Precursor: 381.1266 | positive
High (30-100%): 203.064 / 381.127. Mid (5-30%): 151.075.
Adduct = [M+H]+
Neutral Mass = 380.1195
Candidate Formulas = C21H20N2O3S (-0.4 ppm), C10H25N2O11P (-0.7 ppm), C13H24N4O5S2 (+1.3 ppm), C12H20N4O10 (+3.6 ppm); 70 CHNOPSFCl formulas within 5 ppm
Formula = C21H20N2O3S
Class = Naphthothiazoles
Smiles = COc1ccc(CC(=O)Nc2nc3c(s2)CCc2ccccc2-3)cc1OC
Instrument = Orbitrap ID-X
Collision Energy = NCE 20%
